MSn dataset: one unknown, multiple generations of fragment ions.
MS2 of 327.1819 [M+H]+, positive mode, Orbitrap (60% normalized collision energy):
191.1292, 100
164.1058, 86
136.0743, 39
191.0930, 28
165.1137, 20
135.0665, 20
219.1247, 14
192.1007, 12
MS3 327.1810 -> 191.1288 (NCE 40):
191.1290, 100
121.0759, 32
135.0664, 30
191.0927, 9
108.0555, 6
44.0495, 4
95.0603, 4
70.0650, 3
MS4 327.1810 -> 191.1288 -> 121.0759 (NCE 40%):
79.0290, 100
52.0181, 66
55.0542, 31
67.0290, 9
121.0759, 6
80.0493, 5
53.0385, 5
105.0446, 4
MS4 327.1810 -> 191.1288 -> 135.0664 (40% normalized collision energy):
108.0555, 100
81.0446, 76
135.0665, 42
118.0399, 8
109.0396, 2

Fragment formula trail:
C18H23N4O2+ -(C8H8O2)-> C10H15N4+ -(C4H8)-> C6H7N4+
1. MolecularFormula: C18H22N4O2
2. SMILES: Cc1cccc(OC(C)C(=O)Nc2cc(N3CCCC3)ncn2)c1
